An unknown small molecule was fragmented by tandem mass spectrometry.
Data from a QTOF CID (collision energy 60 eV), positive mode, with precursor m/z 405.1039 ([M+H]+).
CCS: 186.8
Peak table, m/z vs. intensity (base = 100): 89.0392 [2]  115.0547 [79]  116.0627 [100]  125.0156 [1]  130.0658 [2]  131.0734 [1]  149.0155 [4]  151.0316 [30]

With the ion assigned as [M+H]+, the free molecule has mass 405.1039 - 1.0073 = 404.0966.
Of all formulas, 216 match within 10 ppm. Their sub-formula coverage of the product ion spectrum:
C11H14F6N8S 0.0 ppm, 100%
C19H13FN8S -0.4 ppm, 100%
C13H12F4N8O3 -0.6 ppm, 100%
C20H21ClN2O3S +1.2 ppm, 100%
C20H21ClN2O3S and C11H14F6N8S tie on the fragments. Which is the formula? C20H21ClN2O3S (+1.2 ppm, RDBE 11).
Assign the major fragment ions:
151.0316 C9H8Cl+, loss of C11H14N2O3S
149.0155 C9H6Cl+, loss of C11H16N2O3S
116.0627 C9H8+, loss of C11H14ClN2O3S
115.0547 C9H7+, loss of C11H15ClN2O3S
Interpreted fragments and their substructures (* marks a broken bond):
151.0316 *C1(c2cccc(Cl)c2)CC1
149.0155 *C1(c2cccc(Cl)c2)CC1
116.0627 *c1cccc(C2(*)CC2)c1
115.0547 *c1cccc(C2(*)CC2)c1
The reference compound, CS(=O)(=O)N1CCN(C(=O)C2(c3cccc(Cl)c3)CC2)Cc2ccccc21, has the formula C20H21ClN2O3S.
